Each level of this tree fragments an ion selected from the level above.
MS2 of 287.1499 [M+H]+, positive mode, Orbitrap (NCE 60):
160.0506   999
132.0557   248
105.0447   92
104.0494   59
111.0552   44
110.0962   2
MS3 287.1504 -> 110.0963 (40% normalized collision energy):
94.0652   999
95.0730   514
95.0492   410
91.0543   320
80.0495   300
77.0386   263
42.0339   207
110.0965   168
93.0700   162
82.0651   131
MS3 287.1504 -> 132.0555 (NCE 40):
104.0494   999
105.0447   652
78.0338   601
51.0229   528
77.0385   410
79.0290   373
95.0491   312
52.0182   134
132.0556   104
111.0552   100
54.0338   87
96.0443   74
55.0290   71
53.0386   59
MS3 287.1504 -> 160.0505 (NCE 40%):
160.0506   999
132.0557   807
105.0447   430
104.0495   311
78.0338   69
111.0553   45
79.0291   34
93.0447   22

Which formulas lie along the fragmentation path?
C15H19N4O2+ -(C8H7N3O2)-> C7H12N+
C15H19N4O2+ -(C8H13NO2)-> C7H6N3+
C15H19N4O2+ -(C7H13NO)-> C8H6N3O+
Formula	C15H18N4O2
Name	5-amino-N-{2,2-dimethyl-3-oxabicyclo[3.1.0]hexan-1-yl}pyrazolo[1,5-a]pyridine-3-carboxamide
Smiles	CC1(C)OCC2CC21NC(=O)c1cnn2ccc(N)cc12
